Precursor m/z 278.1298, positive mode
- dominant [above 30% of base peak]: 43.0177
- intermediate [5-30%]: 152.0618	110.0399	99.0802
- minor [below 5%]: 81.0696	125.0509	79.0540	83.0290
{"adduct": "[M+H]+", "neutral_mass": "277.1227", "formula": "C14H16FN3O2", "smiles": "c1(F)ccc2c(NC(=O)C3OC(C)CC3C)n[nH]c2c1", "instrument": "Orbitrap ID-X", "collision_energy": "60% (normalized)"}
